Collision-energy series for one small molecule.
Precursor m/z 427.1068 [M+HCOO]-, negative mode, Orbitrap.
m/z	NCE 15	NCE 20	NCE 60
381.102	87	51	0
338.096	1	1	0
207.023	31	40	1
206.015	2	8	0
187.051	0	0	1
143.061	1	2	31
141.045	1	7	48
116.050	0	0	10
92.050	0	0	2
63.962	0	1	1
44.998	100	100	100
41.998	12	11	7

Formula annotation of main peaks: 381.102 C19H17N4O3S-, 207.023 C9H7N2O2S-, 41.998 CNO-. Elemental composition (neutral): C19H18N4O3S. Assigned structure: NC(=O)C1CCN(S(=O)(=O)c2cnn(-c3ccccc3)c2)c2ccccc21.
